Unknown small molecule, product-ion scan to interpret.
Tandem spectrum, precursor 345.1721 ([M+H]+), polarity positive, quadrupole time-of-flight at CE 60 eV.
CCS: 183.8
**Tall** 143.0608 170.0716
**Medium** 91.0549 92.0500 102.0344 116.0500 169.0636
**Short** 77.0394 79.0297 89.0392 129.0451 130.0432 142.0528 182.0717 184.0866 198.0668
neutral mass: 344.1637
formula: C21H20N4O
rdbe: 14
name: N-[3-(3-methyl-2-phenylazetidine-1-carbonyl)phenyl]pyrazin-2-amine
smiles: CC1CN(C(=O)c2cccc(Nc3cnccn3)c2)C1c1ccccc1
